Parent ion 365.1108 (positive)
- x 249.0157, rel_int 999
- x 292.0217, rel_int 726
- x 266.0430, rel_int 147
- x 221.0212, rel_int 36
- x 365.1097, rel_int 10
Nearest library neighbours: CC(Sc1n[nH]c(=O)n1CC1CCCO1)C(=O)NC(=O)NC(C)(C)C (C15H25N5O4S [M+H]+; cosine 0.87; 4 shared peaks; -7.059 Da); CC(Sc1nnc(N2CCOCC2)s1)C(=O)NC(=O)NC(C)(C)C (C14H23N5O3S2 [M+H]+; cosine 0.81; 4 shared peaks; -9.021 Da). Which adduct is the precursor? [M+H]+. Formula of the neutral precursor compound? C16H20N4O2S2. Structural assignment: CC(C)(C)NC(=O)NC(=O)CSc1ncnc2sc3c(c12)CCC3. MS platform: Bruker timsTOF Pro 2. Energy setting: 20 eV. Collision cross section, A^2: 188.7.
